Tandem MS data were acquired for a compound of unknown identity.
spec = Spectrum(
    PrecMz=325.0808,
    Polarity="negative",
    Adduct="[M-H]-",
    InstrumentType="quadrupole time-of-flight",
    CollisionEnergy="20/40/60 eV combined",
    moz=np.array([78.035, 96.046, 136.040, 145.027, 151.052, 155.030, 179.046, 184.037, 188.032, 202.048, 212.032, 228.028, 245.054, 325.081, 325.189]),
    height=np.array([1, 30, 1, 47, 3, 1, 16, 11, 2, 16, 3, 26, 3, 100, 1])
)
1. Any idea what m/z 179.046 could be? C8H7N2O3-
2. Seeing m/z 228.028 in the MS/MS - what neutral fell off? C5H7NO
3. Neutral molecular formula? C15H13F3N2O3
4. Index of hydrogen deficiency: 9
5. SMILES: O=C(CNC(=O)c1ccc(C(F)(F)F)cc1)NCc1ccco1
6. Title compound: N-[(furan-2-yl)methyl]-2-{[4-(trifluoromethyl)phenyl]formamido}acetamide
